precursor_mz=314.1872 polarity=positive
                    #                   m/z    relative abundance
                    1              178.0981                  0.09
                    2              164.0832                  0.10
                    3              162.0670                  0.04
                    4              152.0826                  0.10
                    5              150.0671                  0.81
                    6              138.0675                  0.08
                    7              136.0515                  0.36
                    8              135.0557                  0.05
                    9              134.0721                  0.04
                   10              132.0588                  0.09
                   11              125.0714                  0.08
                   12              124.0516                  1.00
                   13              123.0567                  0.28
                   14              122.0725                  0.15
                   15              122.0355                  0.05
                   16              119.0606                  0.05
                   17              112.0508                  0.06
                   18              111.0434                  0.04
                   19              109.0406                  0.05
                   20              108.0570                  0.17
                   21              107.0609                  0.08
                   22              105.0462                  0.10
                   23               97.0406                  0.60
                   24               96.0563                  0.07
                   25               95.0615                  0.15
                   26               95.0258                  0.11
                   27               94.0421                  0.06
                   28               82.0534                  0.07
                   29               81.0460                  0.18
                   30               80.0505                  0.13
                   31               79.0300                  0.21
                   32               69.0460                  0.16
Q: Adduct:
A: [M+H]+
Q: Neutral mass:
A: 313.1790
Q: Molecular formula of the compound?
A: C18H23N3O2
Q: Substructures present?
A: benzene ring, piperidine
Q: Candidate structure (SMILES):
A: CCOc1nccnc1N1CCC(Oc2ccc(C)cc2)CC1
Q: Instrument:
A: Bruker timsTOF Pro 2
Q: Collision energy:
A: 60 eV
Q: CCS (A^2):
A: 179.8
